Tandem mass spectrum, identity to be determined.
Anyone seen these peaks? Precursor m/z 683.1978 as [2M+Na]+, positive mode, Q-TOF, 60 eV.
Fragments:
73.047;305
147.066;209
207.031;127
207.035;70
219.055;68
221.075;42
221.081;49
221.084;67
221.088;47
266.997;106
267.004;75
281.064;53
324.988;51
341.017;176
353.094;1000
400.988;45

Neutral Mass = 330.1038
Formula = C17H18N2O3S
Groups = amide, phenol, benzene ring, piperazine, thiophene
Smiles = O=C(Cc1ccccc1O)N1CCN(C(=O)c2ccsc2)CC1
